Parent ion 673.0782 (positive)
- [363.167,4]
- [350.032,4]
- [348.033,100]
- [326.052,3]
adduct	[2M+Na]+
formula	C14H15NO4S2
fragments	348.033 C14H15NNaO4S2+
instrument	Bruker timsTOF Pro 2
collision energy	20 eV
ccs	247.3
